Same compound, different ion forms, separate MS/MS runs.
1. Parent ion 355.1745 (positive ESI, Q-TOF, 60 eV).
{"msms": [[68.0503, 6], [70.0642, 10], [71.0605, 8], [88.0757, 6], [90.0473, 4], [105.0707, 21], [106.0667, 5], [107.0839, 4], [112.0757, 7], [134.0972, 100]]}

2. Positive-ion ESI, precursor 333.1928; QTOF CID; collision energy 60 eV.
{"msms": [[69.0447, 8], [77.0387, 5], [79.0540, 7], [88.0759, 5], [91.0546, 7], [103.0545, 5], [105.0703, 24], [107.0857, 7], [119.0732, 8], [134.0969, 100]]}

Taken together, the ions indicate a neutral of 332.1853 from 355.1745 as [M+Na]+, 332.1855 from 333.1928 as [M+H]+.
Q: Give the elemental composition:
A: C17H24N4O3
Q: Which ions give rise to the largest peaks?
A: from the [M+H]+ precursor, 134.0969 C9H12N+; 119.0732 C8H9N+; 107.0857 C8H11+; 105.0703 C8H9+; 69.0447 C3H5N2+
Q: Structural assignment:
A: COCCN(CC(=O)Nc1cccc(C)c1C)Cc1nc(C)no1
